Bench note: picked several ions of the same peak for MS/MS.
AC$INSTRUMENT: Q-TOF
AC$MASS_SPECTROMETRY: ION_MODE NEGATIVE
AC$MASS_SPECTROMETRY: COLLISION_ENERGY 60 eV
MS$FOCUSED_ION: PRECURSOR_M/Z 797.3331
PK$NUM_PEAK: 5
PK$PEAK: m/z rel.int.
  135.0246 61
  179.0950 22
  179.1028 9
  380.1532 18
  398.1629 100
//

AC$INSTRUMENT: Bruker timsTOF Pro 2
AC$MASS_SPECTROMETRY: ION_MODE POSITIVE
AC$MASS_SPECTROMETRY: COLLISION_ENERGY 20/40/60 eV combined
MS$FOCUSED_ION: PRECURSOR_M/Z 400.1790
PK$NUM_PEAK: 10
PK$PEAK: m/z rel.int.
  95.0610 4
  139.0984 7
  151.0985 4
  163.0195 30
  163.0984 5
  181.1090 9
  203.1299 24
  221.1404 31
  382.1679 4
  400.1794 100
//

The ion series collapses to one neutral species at 399.1702 from 797.3331 as [2M-H]-; 399.1717 from 400.1790 as [M+H]+.
Question: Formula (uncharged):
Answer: C20H22FN5O3
Question: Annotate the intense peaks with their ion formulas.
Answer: from the [M+H]+ precursor, 382.1679 C20H21FN5O2+; 163.0195 C9H4FO2+
Question: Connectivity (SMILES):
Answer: CN(C)c1cc(N2CC(O)CC2CNC(=O)c2coc3cc(F)ccc23)ncn1
